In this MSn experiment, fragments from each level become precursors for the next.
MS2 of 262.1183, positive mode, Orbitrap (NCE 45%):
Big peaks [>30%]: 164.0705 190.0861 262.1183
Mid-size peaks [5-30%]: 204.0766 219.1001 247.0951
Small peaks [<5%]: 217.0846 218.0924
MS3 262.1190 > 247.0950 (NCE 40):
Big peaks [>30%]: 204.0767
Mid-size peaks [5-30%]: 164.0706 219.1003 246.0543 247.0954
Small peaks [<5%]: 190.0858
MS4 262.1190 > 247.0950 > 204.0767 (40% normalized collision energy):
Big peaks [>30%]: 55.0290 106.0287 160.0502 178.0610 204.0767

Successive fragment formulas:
C13H16N3O3+ -(CH3)-> C12H13N3O3+ -(C2H3O)-> C10H10N3O2+
Question: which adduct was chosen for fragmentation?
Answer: [M+H]+
Question: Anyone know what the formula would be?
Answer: C13H15N3O3
Question: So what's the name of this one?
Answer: 3-(3,5-dimethoxyphenyl)-5H,6H,8H-[1,2,4]triazolo[3,4-c][1,4]oxazine
Question: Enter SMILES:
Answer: COc1cc(OC)cc(-c2nnc3n2CCOC3)c1
